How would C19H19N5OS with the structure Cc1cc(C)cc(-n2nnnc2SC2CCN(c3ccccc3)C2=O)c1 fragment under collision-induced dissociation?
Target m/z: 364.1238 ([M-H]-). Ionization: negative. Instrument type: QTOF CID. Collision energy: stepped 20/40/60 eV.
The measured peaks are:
m/z                 Relative intensity
144.069             0.04
145.077             1.00
190.033             0.22
236.144             0.03
264.139             0.12
